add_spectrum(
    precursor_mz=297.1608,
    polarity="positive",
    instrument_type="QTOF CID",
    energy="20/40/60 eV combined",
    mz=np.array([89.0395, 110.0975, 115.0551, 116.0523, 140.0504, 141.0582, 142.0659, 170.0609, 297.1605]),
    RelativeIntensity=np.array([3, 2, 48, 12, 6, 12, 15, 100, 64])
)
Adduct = [M+H]+
Formula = C18H20N2O2
Smiles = N#CC1(c2ccc(C(=O)N3CC(C4CCOC4)C3)cc2)CC1
Name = 1-{4-[3-(oxolan-3-yl)azetidine-1-carbonyl]phenyl}cyclopropane-1-carbonitrile
